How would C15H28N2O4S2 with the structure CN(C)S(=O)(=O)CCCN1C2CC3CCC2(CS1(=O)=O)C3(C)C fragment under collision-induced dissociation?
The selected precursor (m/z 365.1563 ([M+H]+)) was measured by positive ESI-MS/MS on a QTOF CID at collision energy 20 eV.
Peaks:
365.1570 = 100.0 = C15H29N2O4S2+; 322.0974 = 2.6; 320.0992 = 18.6 = C13H22NO4S2+; 301.1953 = 17.5 = C15H29N2O2S+; 256.1370 = 11.9 = C13H22NO2S+; 228.1051 = 3.0 = C11H18NO2S+; 199.0793 = 8.3 = C10H15O2S+; 167.0853 = 5.4; 150.0592 = 5.7 = C5H12NO2S+; 135.1175 = 49.4 = C10H15+; 134.0277 = 3.9 = C4H8NO2S+; 107.0859 = 6.5 = C8H11+; 93.0698 = 2.8 = C7H9+
Ion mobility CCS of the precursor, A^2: 175.4
